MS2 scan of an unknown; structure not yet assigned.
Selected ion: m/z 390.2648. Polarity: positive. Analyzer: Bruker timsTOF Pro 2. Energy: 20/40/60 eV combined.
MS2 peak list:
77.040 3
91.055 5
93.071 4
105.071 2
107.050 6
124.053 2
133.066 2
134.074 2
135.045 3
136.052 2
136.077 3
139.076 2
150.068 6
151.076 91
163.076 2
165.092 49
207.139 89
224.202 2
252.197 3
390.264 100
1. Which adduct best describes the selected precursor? [M+H]+
2. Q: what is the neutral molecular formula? C23H35NO4
3. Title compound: 2-(3,4-dimethoxyphenyl)-1-{2-ethoxy-6-azaspiro[3.4]octan-6-yl}-2-ethylbutan-1-one
4. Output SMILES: CCOC1CC2(CCN(C(=O)C(CC)(CC)c3ccc(OC)c(OC)c3)C2)C1
